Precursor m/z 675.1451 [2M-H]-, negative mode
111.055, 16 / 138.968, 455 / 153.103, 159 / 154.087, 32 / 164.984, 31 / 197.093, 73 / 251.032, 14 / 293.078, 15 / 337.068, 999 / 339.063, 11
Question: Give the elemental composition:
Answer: C15H18N2O3S2
Question: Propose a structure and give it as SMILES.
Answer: O=C(O)CCCN1CCN(C(=O)c2cc3sccc3s2)CC1
Question: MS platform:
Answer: Bruker timsTOF Pro 2
Question: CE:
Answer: 60 eV
Question: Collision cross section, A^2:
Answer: 248.6
